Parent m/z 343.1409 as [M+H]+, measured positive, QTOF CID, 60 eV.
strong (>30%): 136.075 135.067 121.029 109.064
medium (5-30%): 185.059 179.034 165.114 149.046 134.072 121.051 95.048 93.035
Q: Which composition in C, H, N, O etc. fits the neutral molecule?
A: C17H18N4O4
Q: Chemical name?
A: 2-(4-{[4-(pyrrolidin-1-yl)pyrimidin-5-yl]carbamoyl}phenoxy)acetic acid
Q: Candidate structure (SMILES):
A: O=C(O)COc1ccc(C(=O)Nc2cncnc2N2CCCC2)cc1
